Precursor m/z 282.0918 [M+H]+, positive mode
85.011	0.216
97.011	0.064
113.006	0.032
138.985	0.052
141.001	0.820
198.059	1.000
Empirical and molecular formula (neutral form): C12H15N3O3S. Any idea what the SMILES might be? Cc1noc(C(C)N(C)Cc2ccsc2C(=O)O)n1. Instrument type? Bruker timsTOF Pro 2. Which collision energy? 20/40/60 eV combined. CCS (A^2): 160.1.
